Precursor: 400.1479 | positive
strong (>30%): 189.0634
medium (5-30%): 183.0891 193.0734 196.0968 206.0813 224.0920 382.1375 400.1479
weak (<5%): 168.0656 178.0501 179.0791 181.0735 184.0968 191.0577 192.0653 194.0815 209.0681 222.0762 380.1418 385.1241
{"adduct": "[M+H]+", "candidate_formulas": "C18H20F3N3O4 (+0.1 ppm), C14H27F5NO2PS (-3.5 ppm), C14H22FN9S2 (-4.4 ppm), C10H26N9O2PS2 (+4.4 ppm); 68 CHNOPSFCl formulas within 5 ppm", "formula": "C18H20F3N3O4", "fragments": "385.1241 C17H18F3N3O4+; 382.1375 C18H19F3N3O3+; 224.0920 C11H14NO4+; 206.0813 C11H12NO3+; 196.0968 C10H14NO3+; 193.0734 C10H11NO3+; 189.0634 C8H8F3N2+; 183.0891 C9H13NO3+", "neutral_losses": "CH3 (a methyl radical) to 385.1241, H2O (water) to 382.1375", "smiles": "COc1cc(NC(=O)Cn2nc(C(F)(F)F)c3c2CCC3)cc(OC)c1OC", "instrument": "Orbitrap ID-X", "collision_energy": "30% (normalized)"}
